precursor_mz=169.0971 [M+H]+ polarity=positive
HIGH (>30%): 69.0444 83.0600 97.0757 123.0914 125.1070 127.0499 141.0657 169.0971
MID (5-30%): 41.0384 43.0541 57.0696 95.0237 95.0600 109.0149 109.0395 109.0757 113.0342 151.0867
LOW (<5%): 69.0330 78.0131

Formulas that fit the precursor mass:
C8H12N2O2 (-0.3 ppm)
Elemental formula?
C8H12N2O2
Formula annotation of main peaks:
127.0499 C5H7N2O2+; 97.0757 C5H9N2+; 83.0600 C4H7N2+
Can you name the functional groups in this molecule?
carboxylic acid, pyrazole
What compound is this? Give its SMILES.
Cc1c(C(=O)O)c(C)nn1CC
Substance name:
1-Ethyl-3,5-dimethyl-1H-pyrazole-4-carboxylic acid
Instrument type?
Orbitrap ID-X
Energy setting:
30% (normalized)
